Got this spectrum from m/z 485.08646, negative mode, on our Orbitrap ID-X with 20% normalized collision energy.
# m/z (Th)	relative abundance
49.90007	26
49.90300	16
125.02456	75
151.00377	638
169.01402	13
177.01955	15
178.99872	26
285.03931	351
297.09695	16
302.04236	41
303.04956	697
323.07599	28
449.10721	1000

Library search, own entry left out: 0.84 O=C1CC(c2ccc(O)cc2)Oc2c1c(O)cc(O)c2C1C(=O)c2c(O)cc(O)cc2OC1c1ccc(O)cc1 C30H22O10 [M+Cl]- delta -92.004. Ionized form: [M+Cl]-. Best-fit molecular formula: C21H22O11. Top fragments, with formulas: 449.10721 C21H21O11-, 302.04236 C15H10O7-, 151.00377 C7H3O4-, 125.02456 C6H5O3-. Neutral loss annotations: ClH (hydrogen chloride) to 449.10721. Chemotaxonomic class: Flavonoids / Flavonoid glycosides. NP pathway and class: Shikimates and Phenylpropanoids; Flavonoids. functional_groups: ketone, phenol, alcohol, glycoside, benzene ring. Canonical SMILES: CC1OC(OC2C(=O)c3c(O)cc(O)cc3OC2c2ccc(O)c(O)c2)C(O)C(O)C1O. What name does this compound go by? Astilbin.
